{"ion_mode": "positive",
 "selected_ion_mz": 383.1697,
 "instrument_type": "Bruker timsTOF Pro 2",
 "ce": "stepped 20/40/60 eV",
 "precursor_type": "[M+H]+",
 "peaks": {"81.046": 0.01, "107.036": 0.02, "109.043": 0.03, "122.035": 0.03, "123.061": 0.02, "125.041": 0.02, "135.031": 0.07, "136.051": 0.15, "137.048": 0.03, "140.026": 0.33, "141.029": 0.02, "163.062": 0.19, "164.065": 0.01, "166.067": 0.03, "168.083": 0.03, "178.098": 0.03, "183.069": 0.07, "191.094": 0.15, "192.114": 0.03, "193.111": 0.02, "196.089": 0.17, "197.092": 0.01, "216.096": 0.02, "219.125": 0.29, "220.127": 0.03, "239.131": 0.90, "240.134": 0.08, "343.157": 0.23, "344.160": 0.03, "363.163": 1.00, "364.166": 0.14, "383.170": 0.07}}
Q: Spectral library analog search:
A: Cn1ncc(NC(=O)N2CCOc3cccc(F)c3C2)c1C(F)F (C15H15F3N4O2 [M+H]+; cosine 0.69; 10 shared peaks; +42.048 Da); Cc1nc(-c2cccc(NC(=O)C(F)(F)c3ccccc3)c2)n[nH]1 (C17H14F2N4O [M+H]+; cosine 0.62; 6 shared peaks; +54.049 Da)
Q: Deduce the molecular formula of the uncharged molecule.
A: C18H21F3N4O2
Q: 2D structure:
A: CC(C)Cn1cc(NC(=O)N2CCOc3cc(F)ccc3C2)c(C(F)F)n1
